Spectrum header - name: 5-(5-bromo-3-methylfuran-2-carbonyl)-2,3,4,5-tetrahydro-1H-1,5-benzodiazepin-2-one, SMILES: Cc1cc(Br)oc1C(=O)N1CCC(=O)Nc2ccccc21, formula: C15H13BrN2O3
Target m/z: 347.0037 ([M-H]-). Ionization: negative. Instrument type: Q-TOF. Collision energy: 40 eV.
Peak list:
78.9200, 100
79.0198, 7
117.0444, 4
119.0637, 4
132.0334, 6
